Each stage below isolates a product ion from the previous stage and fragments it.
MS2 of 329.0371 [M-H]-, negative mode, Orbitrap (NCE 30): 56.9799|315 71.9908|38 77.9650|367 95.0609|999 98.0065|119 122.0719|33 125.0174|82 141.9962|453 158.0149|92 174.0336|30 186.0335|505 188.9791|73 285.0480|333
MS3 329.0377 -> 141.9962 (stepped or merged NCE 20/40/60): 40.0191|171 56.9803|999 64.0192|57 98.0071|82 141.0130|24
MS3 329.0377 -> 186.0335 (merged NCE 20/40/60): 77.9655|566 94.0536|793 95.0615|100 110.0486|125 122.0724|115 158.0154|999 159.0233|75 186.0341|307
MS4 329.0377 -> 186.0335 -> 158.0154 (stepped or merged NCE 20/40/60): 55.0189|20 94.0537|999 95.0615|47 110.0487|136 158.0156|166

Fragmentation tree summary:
C11H13N4O4S2- -(C6H9N3O2S)-> C5H4NO2S-
C11H13N4O4S2- -(C5H5NO2S)-> C6H8N3O2S- -(CH2N)-> C5H6N2O2S-
Q: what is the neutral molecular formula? C11H14N4O4S2
Propose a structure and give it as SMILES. Cc1n[nH]c(C)c1S(=O)(=O)NCCc1nc(C(=O)O)cs1
